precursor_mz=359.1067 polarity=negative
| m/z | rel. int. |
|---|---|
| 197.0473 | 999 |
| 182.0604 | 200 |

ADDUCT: [M-H]-
NEUTRAL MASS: 360.1144
FORMULA: C18H20N2O4S
FRAGMENTS: 197.0473 C12H7NO2-, 182.0604 C12H8NO-
INSTRUMENT: Orbitrap ID-X
COLLISION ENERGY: NCE 60%
